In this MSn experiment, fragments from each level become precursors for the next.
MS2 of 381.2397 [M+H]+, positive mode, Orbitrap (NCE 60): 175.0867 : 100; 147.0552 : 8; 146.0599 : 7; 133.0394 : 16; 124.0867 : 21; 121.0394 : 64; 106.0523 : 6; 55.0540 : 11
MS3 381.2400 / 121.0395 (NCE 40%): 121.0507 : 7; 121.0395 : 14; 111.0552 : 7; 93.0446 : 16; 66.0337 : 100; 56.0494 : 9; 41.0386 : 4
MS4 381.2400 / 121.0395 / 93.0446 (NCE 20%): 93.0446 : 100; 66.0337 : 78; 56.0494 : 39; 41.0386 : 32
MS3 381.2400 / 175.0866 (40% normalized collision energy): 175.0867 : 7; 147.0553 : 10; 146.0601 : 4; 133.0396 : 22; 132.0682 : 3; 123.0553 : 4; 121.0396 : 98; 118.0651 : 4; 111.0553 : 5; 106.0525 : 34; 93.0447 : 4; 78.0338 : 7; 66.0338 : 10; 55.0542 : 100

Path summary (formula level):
C21H29N6O+, minus C15H24N4 gives C6H5N2O+, minus CO gives C5H5N2+
C21H29N6O+, minus C11H18N4 gives C10H11N2O+
Question: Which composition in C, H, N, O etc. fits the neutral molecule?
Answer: C21H28N6O
Question: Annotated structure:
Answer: O=C(c1ccc(NCC2CC2)nc1)N1CCCCC1c1nnc2n1CCCC2
